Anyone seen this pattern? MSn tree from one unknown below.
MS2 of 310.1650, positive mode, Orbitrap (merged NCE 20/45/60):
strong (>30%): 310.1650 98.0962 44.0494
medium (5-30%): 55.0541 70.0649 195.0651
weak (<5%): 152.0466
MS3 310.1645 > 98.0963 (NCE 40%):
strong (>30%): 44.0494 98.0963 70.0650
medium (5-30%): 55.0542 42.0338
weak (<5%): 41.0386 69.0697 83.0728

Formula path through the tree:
C16H24NO5+ -(C10H12O5)-> C6H12N+
{"adduct": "[M+H]+", "formula": "C16H23NO5", "name": "1-methylpiperidin-4-yl 3,4,5-trimethoxybenzoate", "smiles": "COc1cc(C(=O)OC2CCN(C)CC2)cc(OC)c1OC"}
